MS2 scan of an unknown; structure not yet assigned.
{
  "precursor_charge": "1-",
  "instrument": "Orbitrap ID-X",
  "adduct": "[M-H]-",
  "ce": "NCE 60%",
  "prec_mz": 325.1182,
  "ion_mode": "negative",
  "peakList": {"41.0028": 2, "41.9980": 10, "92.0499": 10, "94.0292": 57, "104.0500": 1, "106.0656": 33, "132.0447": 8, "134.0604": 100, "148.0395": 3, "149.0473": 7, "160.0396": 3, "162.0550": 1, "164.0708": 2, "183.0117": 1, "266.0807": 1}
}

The [M-H]- assignment implies a neutral mass of 325.1182 + 1.0073 = 326.1255 Da.
Accurate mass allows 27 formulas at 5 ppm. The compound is C18H18N2O4 (-3.6 ppm, 11 rings plus double bonds).
My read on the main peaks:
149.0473 C8H7NO2-, loss of C10H10NO2
134.0604 C8H8NO-, loss of C10H9NO3
132.0447 C8H6NO-, loss of C10H11NO3
106.0656 C7H8N-, loss of C11H9NO4
94.0292 C5H4NO-, loss of C13H13NO3
92.0499 C6H6N-, loss of C12H11NO4
41.9980 CNO-, loss of C17H17NO3; cyanate
Cleavage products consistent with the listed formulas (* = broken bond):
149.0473 *Oc1cc(=O)n2c(c1*)CCC2
134.0604 *Nc1ccc(C(C)=O)cc1
132.0447 *Nc1ccc(C(C)=O)cc1
92.0499 *Nc1ccc(*)cc1
The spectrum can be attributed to N-(4-acetylphenyl)-7-methoxy-5-oxo-1,2,3,5-tetrahydroindolizine-8-carboxamide, C18H18N2O4, COc1cc(=O)n2c(c1C(=O)Nc1ccc(C(C)=O)cc1)CCC2.
